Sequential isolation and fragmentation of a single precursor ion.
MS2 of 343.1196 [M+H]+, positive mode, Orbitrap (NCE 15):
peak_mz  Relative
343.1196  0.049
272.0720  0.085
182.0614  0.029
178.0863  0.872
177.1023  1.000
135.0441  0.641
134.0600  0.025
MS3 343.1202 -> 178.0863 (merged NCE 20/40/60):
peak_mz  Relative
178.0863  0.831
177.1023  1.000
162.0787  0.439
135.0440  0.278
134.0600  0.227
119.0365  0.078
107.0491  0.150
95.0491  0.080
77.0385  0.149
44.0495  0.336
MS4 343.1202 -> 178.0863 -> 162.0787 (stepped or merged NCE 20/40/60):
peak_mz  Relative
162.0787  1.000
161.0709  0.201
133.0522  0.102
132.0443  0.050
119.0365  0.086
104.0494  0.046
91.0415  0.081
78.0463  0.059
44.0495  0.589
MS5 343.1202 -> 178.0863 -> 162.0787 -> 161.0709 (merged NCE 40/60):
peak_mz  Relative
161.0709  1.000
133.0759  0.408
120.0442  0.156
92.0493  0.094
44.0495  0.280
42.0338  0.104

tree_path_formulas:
C17H16FN4O3+ -(C7H4FN3O)-> C10H12NO2+
Candidate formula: C17H15FN4O3. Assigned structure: COc1ccccc1C(=O)NCCn1nnc2ccc(F)cc2c1=O.
